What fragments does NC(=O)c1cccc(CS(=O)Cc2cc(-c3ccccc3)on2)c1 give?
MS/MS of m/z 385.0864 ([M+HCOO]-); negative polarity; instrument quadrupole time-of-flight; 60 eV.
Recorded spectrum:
180.014 (27, C8H6NO2S-), 144.045 (100, C9H6NO-), 134.063 (22), 133.052 (39)
Collision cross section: 185.3
